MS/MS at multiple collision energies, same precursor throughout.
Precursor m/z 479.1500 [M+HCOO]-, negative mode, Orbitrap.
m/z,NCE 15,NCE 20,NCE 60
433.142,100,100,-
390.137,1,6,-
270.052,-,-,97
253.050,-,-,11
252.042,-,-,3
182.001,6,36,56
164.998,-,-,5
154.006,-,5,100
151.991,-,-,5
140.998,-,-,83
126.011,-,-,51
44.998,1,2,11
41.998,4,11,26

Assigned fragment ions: 253.050 C10H10ClN4O2-; 41.998 CNO-. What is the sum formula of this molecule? C21H24ClFN4O3. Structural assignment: c1cc(Cl)cc(NC(N)=O)c1OCC(=O)N1CCN(Cc2ccc(F)cc2)CC1C.
